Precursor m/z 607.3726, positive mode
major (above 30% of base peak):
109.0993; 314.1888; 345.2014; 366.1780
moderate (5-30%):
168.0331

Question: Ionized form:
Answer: [2M+H]+
Question: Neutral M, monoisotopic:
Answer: 303.1834
Question: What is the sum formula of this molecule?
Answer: C18H25NO3
Question: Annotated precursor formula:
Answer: C36H51N2O6+
Question: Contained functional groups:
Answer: amide, phenol, benzene ring
Question: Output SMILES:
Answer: Cc1ccc(O)cc1C(=O)NC1CCOC2(CCCCC2)C1
Question: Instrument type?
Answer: Bruker timsTOF Pro 2
Question: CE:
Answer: 60 eV
Question: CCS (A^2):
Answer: 248.6
